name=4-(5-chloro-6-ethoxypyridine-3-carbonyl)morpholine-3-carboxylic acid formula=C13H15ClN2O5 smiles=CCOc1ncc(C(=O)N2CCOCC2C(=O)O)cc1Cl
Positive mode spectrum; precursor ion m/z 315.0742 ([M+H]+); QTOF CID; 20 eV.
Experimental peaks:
mz 86.0606 intens 2 [C4H8NO+] / mz 132.0663 intens 3 [C5H10NO3+] / mz 155.9855 intens 22 [C6H3ClNO2+] / mz 184.0170 intens 63 [C8H7ClNO2+] / mz 287.0431 intens 100 [C11H12ClN2O5+] / mz 315.0752 intens 21 [C13H16ClN2O5+]
CCS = 172.8
